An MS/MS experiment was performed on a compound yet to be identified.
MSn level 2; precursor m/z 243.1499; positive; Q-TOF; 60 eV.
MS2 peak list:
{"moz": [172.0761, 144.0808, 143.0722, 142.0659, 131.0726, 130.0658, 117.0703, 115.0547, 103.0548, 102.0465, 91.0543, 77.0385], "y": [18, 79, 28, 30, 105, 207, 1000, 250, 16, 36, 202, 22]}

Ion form [M+H]+; neutral M computed as 243.1499 - 1.0073 = 242.1426.
Mass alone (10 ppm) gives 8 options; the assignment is C15H18N2O, error +2.9 ppm, RDBE 8.
Explained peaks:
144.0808 C10H10N+, loss of C5H9NO
131.0726 C9H9N+, loss of C6H10NO
130.0658 C9H8N+, loss of C6H11NO
115.0547 C9H7+, loss of C6H12N2O
Taken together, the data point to Cc1ccc2[nH]c(C(=O)NCC3CC3)cc2c1C (C15H18N2O).
